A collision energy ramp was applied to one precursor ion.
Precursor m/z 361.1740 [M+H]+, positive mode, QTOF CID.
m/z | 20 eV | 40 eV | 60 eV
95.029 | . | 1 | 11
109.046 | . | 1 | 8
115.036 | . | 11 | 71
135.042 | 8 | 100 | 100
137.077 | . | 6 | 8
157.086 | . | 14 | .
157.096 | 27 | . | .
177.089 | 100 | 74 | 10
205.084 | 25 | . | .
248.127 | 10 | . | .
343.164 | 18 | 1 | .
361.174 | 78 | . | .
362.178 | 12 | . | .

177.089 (C9H12F3+) is most intense at low collision energy but is overtaken by 135.042 (C6H6F3+) at high collision energy.
Formula: C17H23F3N2O3
Smiles: CC(C)N1C(=O)CC(NC(=O)C2C3CCC(CC3)C2C(F)(F)F)C1=O
